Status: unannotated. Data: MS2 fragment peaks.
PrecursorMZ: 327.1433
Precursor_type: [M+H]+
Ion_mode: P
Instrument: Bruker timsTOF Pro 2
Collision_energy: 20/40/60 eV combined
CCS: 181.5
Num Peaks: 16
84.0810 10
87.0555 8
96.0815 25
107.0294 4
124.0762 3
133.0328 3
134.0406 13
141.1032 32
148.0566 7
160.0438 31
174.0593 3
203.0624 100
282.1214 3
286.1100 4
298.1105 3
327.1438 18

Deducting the [M+H]+ adduct from the precursor gives 327.1433 - 1.0073 = 326.1360 Da.
Mass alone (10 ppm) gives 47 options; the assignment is C15H17F3N4O, error +1.8 ppm, RDBE 8.
My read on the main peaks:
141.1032 C7H13N2O+, loss of C8H5F3N2
134.0406 C8H5FN+, loss of C7H13F2N3O
96.0815 C6H10N+, loss of C9H8F3N3O
87.0555 C3H7N2O+, loss of C12H11F3N2
84.0810 C5H10N+, loss of C10H8F3N3O; tetrahydropyridinium (piperidine type)
Possible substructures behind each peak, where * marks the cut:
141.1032 *C1CCN(CC(N)=O)CC1
96.0815 *CN1CCC(*)CC1
84.0810 *C1CCN(*)CC1
Spectrum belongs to 2-(4-{[5-cyano-2-(trifluoromethyl)phenyl]amino}piperidin-1-yl)acetamide (C15H17F3N4O); structure given as N#Cc1ccc(C(F)(F)F)c(NC2CCN(CC(N)=O)CC2)c1.
